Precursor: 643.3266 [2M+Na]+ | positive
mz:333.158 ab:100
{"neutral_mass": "310.1681", "formula": "C19H22N2O2", "fragments": "333.158 C19H22N2NaO2+", "instrument": "Bruker timsTOF Pro 2", "collision_energy": "stepped 20/40/60 eV", "ccs": "246.9"}
